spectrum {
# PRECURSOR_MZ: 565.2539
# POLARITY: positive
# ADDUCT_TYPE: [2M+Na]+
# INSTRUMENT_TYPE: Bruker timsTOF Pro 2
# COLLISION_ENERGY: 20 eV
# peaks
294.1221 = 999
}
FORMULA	C15H17N3O2
PRECURSOR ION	C30H34N6NaO4+
FRAGMENTS	294.1221 C15H17N3NaO2+
